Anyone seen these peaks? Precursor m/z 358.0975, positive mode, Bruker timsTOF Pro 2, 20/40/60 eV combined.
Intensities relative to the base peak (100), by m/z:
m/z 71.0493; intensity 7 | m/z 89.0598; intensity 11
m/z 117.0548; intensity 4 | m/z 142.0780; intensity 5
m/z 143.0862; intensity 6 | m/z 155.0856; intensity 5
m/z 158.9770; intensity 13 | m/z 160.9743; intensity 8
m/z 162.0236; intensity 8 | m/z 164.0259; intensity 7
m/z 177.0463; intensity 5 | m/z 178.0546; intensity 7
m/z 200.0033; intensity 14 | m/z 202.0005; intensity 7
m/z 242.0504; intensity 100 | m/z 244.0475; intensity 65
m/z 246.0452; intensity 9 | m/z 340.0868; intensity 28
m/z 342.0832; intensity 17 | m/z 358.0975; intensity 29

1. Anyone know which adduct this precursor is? [M+H]+
2. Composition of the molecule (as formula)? C17H21Cl2NO3
3. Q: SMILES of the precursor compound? CC(CO)(CO)C(=O)N1CCC(=Cc2cc(Cl)ccc2Cl)CC1
